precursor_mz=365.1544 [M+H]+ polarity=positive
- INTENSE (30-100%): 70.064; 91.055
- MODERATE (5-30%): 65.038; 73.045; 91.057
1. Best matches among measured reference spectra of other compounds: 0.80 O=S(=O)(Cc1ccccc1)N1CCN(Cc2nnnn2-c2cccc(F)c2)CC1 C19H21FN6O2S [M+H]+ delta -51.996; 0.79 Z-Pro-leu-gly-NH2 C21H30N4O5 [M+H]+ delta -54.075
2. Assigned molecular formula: C18H24N2O4S
3. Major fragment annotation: 91.055 C7H7+, 70.064 C4H8N+, 65.038 C5H5+
4. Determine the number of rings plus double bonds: 8
5. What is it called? N-(1,1-dioxo-1lambda6-thiolan-3-yl)-N-methyl-1-(2-phenylacetyl)pyrrolidine-2-carboxamide
6. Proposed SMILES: CN(C(=O)C1CCCN1C(=O)Cc1ccccc1)C1CCS(=O)(=O)C1
7. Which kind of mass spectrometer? Bruker timsTOF Pro 2
8. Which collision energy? 40 eV
9. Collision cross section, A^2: 178.0
